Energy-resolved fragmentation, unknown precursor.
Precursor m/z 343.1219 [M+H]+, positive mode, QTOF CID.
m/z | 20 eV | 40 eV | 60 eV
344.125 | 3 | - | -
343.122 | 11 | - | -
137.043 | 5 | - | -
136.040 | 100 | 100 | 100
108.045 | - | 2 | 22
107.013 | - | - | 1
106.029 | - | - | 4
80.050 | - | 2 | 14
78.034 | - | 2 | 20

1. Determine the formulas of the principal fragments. 136.040 C7H6NO2+, 108.045 C6H6NO+, 80.050 C5H6N+, 78.034 C5H4N+
2. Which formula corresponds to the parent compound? C19H19ClN2O2
3. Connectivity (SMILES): Cn1cccc(C(=O)N2CC3(CCCC3)c3cccc(Cl)c32)c1=O
